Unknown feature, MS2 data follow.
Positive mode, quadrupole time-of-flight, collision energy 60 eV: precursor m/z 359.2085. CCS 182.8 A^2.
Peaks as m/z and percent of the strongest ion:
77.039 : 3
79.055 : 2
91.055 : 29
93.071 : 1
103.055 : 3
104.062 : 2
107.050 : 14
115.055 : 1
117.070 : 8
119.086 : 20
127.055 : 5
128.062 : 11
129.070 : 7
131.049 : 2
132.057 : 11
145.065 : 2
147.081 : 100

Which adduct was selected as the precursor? [M+H]+. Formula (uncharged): C19H26N4O3. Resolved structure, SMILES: CCn1c(C2CC(OC)CN2CCc2ccc3c(c2)CCO3)n[nH]c1=O.
